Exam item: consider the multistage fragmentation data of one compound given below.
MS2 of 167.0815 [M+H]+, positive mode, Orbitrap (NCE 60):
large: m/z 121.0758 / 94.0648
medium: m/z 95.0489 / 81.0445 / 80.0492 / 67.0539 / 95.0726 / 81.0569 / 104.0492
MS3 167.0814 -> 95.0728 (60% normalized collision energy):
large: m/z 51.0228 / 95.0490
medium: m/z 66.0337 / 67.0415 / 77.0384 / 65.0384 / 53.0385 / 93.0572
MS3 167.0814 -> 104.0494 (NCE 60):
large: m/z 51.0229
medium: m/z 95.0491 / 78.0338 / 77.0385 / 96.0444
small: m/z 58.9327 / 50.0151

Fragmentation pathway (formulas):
C8H11N2O2+ -(CH5NO2)-> C7H6N+
Q: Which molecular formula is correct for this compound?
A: C8H10N2O2
Q: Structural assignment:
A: O=C(O)C1CCCc2[nH]ncc21
Q: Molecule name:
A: 4,5,6,7-tetrahydro-1H-indazole-4-carboxylic acid
